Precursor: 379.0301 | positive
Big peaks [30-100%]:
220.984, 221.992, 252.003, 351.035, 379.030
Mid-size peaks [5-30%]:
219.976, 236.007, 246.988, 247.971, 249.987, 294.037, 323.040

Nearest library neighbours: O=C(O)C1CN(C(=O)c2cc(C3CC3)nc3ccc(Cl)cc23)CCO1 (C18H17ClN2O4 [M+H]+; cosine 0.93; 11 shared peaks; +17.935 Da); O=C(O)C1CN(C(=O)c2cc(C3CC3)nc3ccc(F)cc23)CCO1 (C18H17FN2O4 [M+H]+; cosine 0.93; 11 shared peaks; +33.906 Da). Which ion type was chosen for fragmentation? [M+H]+. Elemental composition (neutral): C16H15BrN2O4. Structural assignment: O=C(c1cc(C)nc2ccc(Br)cc12)N1CCOC(C(=O)O)C1. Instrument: Bruker timsTOF Pro 2. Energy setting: 40 eV. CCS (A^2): 175.9.
